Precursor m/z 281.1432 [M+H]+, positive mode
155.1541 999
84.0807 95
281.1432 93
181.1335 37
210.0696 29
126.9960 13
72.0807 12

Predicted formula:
C13H20N4OS
Which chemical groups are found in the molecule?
tertiary amine; urea; pyrrolidine; thiazole
Structure, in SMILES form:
C1CCC(CN2CCCC2)N1C(=O)Nc1nccs1
Instrument:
Orbitrap ID-X
Which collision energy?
20% (normalized)
